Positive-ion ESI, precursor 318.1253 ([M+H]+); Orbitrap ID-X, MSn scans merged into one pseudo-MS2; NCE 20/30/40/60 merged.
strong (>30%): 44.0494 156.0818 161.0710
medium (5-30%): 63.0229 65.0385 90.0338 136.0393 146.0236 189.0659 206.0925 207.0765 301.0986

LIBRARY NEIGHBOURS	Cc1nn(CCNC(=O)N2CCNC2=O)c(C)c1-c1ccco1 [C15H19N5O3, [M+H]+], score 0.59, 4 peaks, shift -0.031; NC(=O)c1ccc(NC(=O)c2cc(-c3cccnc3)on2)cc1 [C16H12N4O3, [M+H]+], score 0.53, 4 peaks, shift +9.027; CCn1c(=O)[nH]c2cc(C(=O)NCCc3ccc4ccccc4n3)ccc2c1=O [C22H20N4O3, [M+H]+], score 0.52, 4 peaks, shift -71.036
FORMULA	C16H16FN3O3
FRAGMENTS	189.0659 C10H9N2O2+; 161.0710 C9H9N2O+; 156.0818 C8H11FNO+; 90.0338 C6H4N+; 44.0494 C2H6N+
RDBE	10
GROUPS	amide, urea, benzene ring, aryl fluoride
SMILES	NC(=O)c1cccc(NC(=O)NCCOc2ccc(F)cc2)c1
